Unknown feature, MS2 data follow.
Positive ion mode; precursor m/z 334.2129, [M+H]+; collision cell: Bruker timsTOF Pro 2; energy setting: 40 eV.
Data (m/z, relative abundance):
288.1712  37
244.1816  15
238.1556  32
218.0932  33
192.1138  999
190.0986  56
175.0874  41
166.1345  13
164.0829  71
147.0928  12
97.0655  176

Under [M+H]+, neutral M equals 334.2129 - 1.0073 = 333.2056 Da.
17 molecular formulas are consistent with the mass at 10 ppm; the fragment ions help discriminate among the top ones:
C18H27N3O3 +1.1 ppm, 100%
C15H28FN3O4 -2.3 ppm, 100%
C16H32NO4P -3.8 ppm, 100%
C17H32ClNO3 -4.3 ppm, 100%
C14H23N9O +9.2 ppm, 99%
Parsimony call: C18H27N3O3 (+1.1 ppm, RDBE 7) beats C15H28FN3O4, which covers the fragments equally but needs more heteroatom kinds.
Which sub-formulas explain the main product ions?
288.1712 C16H22N3O2+, loss of ethanol (C2H6O)
192.1138 C10H14N3O+, loss of C8H14O2
190.0986 C10H12N3O+, loss of C8H16O2
175.0874 C10H11N2O+, loss of C8H17NO2
97.0655 C6H9O+, loss of C12H19N3O2
Fragment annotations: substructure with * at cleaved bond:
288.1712 *C(=O)c1[nH]c(C2CCN(C(=O)C3CC3(C)C)CC2)nc1C
97.0655 *C(=O)C1CC1(C)C
The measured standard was ethyl 2-{1-[(1S)-2,2-dimethylcyclopropanecarbonyl]piperidin-4-yl}-4-methyl-1H-imidazole-5-carboxylate (C18H27N3O3), SMILES CCOC(=O)c1[nH]c(C2CCN(C(=O)C3CC3(C)C)CC2)nc1C.
